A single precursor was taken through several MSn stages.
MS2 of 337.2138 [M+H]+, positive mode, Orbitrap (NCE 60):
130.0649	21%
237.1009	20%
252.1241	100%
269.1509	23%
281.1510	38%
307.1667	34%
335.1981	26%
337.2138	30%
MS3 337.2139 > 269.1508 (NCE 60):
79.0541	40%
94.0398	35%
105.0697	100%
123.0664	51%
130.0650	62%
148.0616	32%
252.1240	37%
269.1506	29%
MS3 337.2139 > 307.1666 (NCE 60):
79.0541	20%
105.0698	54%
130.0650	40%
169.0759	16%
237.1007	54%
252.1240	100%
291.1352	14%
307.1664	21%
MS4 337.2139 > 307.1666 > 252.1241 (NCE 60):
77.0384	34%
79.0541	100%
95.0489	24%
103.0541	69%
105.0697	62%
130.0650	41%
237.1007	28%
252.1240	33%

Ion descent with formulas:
C19H25N6+ -(C5H8)-> C14H17N6+
C19H25N6+ -(C2H6)-> C17H19N6+ -(C3H5N)-> C14H14N5+
Which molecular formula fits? C19H24N6. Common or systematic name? N-(2,4-dimethylphenyl)-1-methyl-6-(piperidin-1-yl)-1H-pyrazolo[3,4-d]pyrimidin-4-amine. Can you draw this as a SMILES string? C1CCCCN1c1nc(Nc2ccc(C)cc2C)c2cnn(C)c2n1.
